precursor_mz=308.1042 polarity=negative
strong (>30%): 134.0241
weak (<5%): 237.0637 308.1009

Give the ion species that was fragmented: [M-H]-. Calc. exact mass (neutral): 309.1113. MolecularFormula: C17H15N3O3. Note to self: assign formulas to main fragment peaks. 134.0241 C7H4NO2-. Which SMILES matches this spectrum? O=C(CCn1c(=O)oc2ccccc21)NN=Cc1ccccc1. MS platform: Orbitrap ID-X. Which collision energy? NCE 30%.
